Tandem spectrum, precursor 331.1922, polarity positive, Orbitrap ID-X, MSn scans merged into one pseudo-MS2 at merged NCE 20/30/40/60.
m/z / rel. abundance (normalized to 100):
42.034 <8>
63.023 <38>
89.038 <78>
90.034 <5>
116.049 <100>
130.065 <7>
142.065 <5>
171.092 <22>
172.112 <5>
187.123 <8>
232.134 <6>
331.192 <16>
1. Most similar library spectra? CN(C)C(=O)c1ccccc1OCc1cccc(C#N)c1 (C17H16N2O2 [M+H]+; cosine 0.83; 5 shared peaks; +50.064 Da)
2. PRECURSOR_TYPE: [M+H]+
3. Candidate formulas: C18H31FS2 (-0.6 ppm), C21H22N4 (+1.4 ppm), C17H30O4S (-4.7 ppm); 15 CHNOPSFCl formulas within 5 ppm
4. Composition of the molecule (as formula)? C21H22N4
5. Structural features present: tertiary amine; nitrile; benzene ring; imidazole
6. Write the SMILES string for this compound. CC(C)c1nc2ccccc2n1C1CN(Cc2cccc(C#N)c2)C1
